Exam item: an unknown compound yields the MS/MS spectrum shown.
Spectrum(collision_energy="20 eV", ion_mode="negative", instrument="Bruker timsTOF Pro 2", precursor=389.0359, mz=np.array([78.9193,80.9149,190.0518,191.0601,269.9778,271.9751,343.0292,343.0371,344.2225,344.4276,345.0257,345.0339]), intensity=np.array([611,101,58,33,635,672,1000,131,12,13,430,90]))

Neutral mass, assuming [M+HCOO]-: 389.0359 - 44.9982 = 344.0377 Da.
Allowing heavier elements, C13H17BrN2O4 fits at +1.5 ppm (RDBE 6).
Taking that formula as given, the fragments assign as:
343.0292 C13H16BrN2O4-, loss of formic acid from the adduct (CH2O2)
269.9778 C10H9BrNO3-, loss of C4H9NO3
190.0518 C10H8NO3-, loss of C4H10BrNO3
78.9193 Br-, loss of C14H18N2O6; bromide
Likely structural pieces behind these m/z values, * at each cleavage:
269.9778 *C1(O)CCCN(C(=O)c2coc(Br)c2)C1
190.0518 *c1cc(C(=O)N2CCCC(*)(O)C2)co1
The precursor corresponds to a C13H17BrN2O4 species with structure CNC(=O)CC1(O)CCCN(C(=O)c2coc(Br)c2)C1.
